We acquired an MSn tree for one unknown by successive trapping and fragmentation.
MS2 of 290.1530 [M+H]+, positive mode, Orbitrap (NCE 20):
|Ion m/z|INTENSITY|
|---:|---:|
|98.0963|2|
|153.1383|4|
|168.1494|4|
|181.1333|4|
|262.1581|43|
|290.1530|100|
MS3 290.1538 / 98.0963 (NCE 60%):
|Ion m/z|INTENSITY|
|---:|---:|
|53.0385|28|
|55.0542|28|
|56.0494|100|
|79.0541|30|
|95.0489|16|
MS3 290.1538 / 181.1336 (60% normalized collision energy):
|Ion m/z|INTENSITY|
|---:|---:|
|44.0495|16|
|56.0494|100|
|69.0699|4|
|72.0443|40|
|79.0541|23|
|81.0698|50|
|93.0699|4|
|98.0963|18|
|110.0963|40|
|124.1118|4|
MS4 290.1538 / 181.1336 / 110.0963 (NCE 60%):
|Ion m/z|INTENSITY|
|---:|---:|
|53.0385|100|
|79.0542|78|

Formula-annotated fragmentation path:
C12H24N3O3S+, minus C6H12N2O3S gives C6H12N+
C12H24N3O3S+, minus C2H7NO2S gives C10H17N2O+, minus C3H5NO gives C7H12N+
1. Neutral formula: C12H23N3O3S
2. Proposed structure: CCS(=O)(=O)NCCN1CC(=O)NC2CCCCC21
